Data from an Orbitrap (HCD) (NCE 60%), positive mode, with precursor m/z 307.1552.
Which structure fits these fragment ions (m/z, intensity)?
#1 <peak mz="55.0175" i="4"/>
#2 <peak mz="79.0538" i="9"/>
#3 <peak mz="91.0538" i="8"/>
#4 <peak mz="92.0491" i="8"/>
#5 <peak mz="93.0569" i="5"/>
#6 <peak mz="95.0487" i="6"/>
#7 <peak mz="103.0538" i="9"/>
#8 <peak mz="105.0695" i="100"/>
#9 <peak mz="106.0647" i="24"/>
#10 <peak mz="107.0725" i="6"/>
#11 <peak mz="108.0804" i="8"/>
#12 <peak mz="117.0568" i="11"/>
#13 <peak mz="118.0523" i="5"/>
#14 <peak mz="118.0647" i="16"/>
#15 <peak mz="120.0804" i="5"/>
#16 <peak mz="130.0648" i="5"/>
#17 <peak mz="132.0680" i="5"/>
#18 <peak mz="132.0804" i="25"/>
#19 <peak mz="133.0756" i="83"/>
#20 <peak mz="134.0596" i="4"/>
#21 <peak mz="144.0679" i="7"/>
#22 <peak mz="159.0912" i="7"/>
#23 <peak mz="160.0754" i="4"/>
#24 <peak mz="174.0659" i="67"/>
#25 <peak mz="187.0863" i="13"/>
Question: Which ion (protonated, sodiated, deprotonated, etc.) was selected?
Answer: [M+H]+
Question: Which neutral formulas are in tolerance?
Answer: C18H18N4O (-0.4 ppm), C15H19FN4O2 (-4.2 ppm), C11H15FN10 (+4.6 ppm); 14 CHNOPSFCl formulas within 5 ppm
Question: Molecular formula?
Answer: C18H18N4O
Question: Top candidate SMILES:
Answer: Cc1ccc(Cc2n[nH]c(N(C)c3ccccc3)nc2=O)cc1
